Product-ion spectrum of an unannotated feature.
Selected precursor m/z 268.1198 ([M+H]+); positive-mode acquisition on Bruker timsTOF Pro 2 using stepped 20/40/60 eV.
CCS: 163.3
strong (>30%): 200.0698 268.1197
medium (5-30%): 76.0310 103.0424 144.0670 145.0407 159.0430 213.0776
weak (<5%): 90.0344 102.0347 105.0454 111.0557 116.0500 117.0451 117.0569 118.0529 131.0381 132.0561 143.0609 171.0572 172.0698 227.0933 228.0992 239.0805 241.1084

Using [M+H]+, the arithmetic 268.1198 - 1.0073 gives 267.1125 Da for M.
Q: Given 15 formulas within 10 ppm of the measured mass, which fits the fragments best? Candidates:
C6H15ClFN9 +0.8 ppm, 73%
C14H13N5O +1.9 ppm, 83%
C10H18FNO6 +2.7 ppm, 59%
C14H21NS2 +3.7 ppm, 72%
On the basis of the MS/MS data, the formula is C14H13N5O (+1.9 ppm; 11 rings and double bonds).
Which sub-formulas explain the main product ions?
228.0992 C12H12N4O+, loss of C2H2N
227.0933 C12H11N4O+, loss of C2H3N
213.0776 C11H9N4O+, loss of C3H5N
200.0698 C10H8N4O+, loss of C4H6N
These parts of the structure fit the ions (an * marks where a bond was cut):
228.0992 *n1c(=O)n2nc(CCC)nc2c2ccccc21
227.0933 *n1c(=O)n2nc(CCC)nc2c2ccccc21
The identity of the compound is c1cccc2c1c1nc(CCC)nn1c(=O)n2CC#N, formula C14H13N5O.
